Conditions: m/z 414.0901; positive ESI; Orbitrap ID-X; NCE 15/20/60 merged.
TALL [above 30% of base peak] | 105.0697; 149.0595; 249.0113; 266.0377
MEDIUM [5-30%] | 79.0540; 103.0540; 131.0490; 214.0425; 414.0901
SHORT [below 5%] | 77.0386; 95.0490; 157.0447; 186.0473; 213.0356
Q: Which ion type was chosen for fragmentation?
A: [M+H]+
Q: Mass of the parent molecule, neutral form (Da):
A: 413.0830
Q: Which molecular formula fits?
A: C22H17ClFNO4
Q: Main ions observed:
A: 266.0377 C13H10ClFNO2+; 249.0113 C13H7ClFO2+; 149.0595 C9H9O2+; 131.0490 C9H7O+; 105.0697 C8H9+
Q: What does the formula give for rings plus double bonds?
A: 14
Q: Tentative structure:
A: c1(C(=O)O)ccc(C(C)NC(=O)c2cc(Cl)ccc2Oc2ccc(F)cc2)cc1
